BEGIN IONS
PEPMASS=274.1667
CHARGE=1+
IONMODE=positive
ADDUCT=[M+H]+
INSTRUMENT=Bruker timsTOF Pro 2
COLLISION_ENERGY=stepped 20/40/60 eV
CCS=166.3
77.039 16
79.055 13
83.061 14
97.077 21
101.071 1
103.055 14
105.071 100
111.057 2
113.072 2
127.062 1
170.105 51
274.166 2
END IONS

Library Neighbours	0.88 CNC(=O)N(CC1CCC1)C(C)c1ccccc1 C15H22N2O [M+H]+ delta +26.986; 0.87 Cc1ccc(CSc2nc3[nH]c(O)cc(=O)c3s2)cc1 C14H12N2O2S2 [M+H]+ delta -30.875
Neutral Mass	273.1590
Formula	C14H19N5O
Diagnostic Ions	77.039 = phenyl
Smiles	CC(c1ccccc1)N(C)Cc1cn(CC(N)=O)nn1
Name	2-[4-({methyl[(1R)-1-phenylethyl]amino}methyl)-1H-1,2,3-triazol-1-yl]acetamide
